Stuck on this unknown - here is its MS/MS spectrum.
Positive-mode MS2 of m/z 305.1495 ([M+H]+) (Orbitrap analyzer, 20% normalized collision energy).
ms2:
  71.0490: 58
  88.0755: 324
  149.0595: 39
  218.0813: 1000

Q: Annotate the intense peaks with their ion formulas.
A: 218.0813 C12H12NO3+; 88.0755 C4H10NO+; 71.0490 C4H7O+
Q: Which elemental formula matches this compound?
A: C16H20N2O4
Q: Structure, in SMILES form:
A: O=C(Nc1ccccc1C(=O)N1CCOCC1)C1CCCO1
